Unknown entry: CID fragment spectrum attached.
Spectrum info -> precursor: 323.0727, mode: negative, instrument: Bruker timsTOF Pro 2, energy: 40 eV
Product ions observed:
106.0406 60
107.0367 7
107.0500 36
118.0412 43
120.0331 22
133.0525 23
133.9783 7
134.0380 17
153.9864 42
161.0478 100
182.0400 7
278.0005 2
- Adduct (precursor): [M-H]-
- Give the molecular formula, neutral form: C14H14ClFN4O2
- What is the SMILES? COC1CC(c2ncn[nH]2)N(C(=O)c2cccc(F)c2Cl)C1
- Putative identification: 5-[(2S,4R)-1-(2-chloro-3-fluorobenzoyl)-4-methoxypyrrolidin-2-yl]-1H-1,2,4-triazole
